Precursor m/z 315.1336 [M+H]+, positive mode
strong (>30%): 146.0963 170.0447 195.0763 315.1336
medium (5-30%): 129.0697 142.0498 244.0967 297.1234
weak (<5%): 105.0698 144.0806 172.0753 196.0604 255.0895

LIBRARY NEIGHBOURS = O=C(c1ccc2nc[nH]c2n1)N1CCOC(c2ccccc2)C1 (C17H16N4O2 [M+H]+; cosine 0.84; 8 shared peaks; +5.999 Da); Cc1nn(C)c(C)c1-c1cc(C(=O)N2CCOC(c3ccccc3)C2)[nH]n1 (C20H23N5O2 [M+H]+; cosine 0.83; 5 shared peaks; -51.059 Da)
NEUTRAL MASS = 314.1267
CANDIDATE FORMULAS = C17H18N2O4 (-1.1 ppm), C13H22F3O3P (+1.5 ppm), C11H27N2O2PS2 (+3.7 ppm), C12H21F3N2O2S (-4.0 ppm); 24 CHNOPSFCl formulas within 5 ppm
FORMULA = C17H18N2O4
FRAGMENTS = 297.1234 C17H17N2O3+, 195.0763 C9H11N2O3+, 146.0963 C10H12N+, 129.0697 C10H9+
SMILES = COc1c[nH]c(C(=O)N2CCOC(c3ccccc3)C2)cc1=O
INSTRUMENT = Orbitrap ID-X
COLLISION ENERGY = 20% (normalized)
